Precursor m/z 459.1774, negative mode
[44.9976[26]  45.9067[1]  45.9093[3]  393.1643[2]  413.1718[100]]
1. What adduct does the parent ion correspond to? [M+HCOO]-
2. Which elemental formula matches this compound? C20H28F2N2O3S
3. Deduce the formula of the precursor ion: C21H29F2N2O5S-
4. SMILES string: Cc1ccc(S(=O)(=O)N2CCCCC2)cc1C(=O)NCC1CCC(F)(F)CC1
5. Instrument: Orbitrap ID-X
6. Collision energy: 20% (normalized)
